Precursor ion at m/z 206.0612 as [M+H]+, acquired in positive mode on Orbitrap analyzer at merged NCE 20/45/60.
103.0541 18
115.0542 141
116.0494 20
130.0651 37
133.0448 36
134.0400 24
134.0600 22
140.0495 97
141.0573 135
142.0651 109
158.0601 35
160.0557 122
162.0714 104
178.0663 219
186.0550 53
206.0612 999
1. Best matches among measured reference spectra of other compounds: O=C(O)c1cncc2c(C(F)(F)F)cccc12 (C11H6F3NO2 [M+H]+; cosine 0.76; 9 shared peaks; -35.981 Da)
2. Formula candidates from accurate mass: C11H8FNO2 (+0.1 ppm), C6H9ClFN5 (+4.3 ppm), C6H11F4NS (-4.4 ppm)
3. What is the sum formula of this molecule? C11H8FNO2
4. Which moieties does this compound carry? carboxylic acid, benzene ring, pyridine, aryl fluoride
5. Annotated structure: Cc1cc(F)c2ncc(C(=O)O)cc2c1
6. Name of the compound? 8-fluoro-6-methylquinoline-3-carboxylic acid
